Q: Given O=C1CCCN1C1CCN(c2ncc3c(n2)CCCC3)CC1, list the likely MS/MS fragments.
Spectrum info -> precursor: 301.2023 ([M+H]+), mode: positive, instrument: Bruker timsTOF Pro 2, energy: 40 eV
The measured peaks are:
124.076 9 C7H10NO+
133.076 2 C8H9N2+
152.107 6 C9H14NO+
162.103 100 C9H12N3+
188.119 27 C11H14N3+
214.134 4 C13H16N3+
216.150 53 C13H18N3+
301.202 5 C17H25N4O+
CCS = 172.1
